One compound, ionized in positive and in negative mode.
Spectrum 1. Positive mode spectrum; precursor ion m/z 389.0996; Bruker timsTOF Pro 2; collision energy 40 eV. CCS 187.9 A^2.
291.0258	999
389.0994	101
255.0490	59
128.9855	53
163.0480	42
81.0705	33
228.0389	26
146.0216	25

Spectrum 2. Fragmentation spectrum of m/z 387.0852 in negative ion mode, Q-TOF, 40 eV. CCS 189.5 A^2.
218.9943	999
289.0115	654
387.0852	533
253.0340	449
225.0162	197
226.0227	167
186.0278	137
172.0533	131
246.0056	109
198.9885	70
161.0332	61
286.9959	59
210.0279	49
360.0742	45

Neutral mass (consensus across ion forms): 388.0923 from 389.0996 as [M+H]+, 388.0925 from 387.0852 as [M-H]-
Deduce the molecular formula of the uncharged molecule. C16H16ClF3N4O2
Which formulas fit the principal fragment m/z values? from the [M-H]- precursor, 289.0115 C10H5ClF3N4O-; 286.9959 C10H3ClF3N4O-; 253.0340 C10H4F3N4O-; 246.0056 C9H4ClF3N3-; 210.0279 C9H3F3N3-
What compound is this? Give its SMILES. O=c1c(Cl)c(NC2CCC(O)CC2)cnn1-c1ccc(C(F)(F)F)cn1
